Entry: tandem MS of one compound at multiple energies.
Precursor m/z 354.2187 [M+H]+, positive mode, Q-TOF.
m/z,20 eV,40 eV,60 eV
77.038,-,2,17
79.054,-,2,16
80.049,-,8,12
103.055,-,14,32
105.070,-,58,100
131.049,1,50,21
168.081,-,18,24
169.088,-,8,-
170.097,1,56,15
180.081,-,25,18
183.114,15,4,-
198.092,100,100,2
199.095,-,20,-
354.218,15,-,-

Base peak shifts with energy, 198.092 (C13H12NO+) first, then 105.070 (C8H9+) at the top of the ramp.
Formula: C21H27N3O2
Smiles: CC(=O)NCC1CCN(C(=O)c2cccn2CCc2ccccc2)CC1
